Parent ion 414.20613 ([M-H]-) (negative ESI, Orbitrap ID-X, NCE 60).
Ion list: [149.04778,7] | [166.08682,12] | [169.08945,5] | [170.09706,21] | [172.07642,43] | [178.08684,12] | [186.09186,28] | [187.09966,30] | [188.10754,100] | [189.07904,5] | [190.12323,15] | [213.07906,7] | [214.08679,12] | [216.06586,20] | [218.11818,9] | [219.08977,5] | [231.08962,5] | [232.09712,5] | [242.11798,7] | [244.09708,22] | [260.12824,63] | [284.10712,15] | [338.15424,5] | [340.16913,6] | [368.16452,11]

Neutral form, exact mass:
415.2147
Parent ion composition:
C27H28NO3-
Determine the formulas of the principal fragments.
260.12824 C15H18NO3-, 244.09708 C14H14NO3-, 190.12323 C12H16NO-, 188.10754 C12H14NO-, 187.09966 C12H13NO-, 186.09186 C12H12NO-, 172.07642 C11H10NO-, 170.09706 C12H12N-
Fragment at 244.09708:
C14H14NO3-
Product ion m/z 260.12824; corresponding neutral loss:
C12H10
Which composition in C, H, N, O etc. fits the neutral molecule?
C27H29NO3
RDBE:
14
Ontology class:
Organoheterocyclic compounds > Quinolines and derivatives > Phenylquinolines
What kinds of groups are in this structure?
ester; ketone; benzene ring
Identify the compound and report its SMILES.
CCOC(=O)C1=C(C)NC2=C(C(=O)CC(C)(C)C2)C1c1ccc(-c2ccccc2)cc1
Known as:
ITD-1
